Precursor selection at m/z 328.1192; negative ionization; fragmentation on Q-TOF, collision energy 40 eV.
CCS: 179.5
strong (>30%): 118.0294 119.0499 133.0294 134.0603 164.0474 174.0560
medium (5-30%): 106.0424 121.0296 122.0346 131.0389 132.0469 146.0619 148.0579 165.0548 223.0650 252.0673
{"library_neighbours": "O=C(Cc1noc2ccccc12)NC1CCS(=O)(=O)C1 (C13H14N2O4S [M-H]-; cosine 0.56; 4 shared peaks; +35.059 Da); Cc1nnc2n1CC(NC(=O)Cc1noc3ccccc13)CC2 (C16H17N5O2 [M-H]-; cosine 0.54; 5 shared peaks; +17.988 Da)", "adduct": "[M-H]-", "neutral_mass": "329.1263", "candidate_formulas": "C18H19NO5 (+0.5 ppm), C13H22F3NO3S (-2.3 ppm), C10H24ClN5O3S (-7.2 ppm), C10H20FN3O8 (+9.2 ppm); 48 CHNOPSFCl formulas within 10 ppm", "formula": "C18H19NO5", "smiles": "c1c(O)cccc1C(C(=O)OC)N(C)Cc1cccc2c1OCO2"}
